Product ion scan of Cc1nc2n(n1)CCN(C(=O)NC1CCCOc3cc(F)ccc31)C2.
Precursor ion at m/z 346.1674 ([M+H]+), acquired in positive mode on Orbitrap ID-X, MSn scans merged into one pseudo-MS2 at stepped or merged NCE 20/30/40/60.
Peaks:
51.023	7 C4H3+
56.049	6 C3H6N+
57.013	8
83.029	18 C5H4F+
95.049	12
97.045	11 C6H6F+
109.045	67 C7H6F+
125.040	44 C7H6FO+
137.076	19 C9H10F+
165.071	100 C10H10FO+
182.104	19 C7H12N5O+
346.167	7 C17H21FN5O2+
